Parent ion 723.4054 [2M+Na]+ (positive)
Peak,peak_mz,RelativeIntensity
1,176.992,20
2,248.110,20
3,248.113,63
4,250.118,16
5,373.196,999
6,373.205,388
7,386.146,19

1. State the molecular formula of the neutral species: C16H26N6O3
2. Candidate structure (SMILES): Cn1cnn(CC(=O)N2CCN(C(=O)NC3CCCCC3)CC2)c1=O
3. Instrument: Bruker timsTOF Pro 2
4. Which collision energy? stepped 20/40/60 eV
5. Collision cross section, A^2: 253.1
